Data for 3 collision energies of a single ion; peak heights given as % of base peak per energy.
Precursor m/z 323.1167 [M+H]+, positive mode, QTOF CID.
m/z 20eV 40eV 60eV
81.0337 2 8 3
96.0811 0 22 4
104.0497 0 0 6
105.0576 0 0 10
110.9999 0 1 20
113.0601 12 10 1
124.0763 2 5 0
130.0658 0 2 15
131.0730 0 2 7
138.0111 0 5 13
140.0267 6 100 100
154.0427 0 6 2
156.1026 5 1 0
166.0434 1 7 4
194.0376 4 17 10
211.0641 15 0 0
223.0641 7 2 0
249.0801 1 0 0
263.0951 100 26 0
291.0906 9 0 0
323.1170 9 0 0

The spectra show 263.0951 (C14H16ClN2O+) as the strongest signal at low energy, with 140.0267 (C7H7ClN+) taking its place at high energy.
FRAGMENTS	263.0951 C14H16ClN2O+; 211.0641 C10H12ClN2O+; 194.0376 C10H9ClNO+; 140.0267 C7H7ClN+; 138.0111 C7H5ClN+; 130.0658 C9H8N+; 113.0601 C6H9O2+; 110.9999 C6H4Cl+
FORMULA	C16H19ClN2O3
SMILES	COC(=O)C(NC1CCN(c2cccc(Cl)c2)C1=O)C1CC1
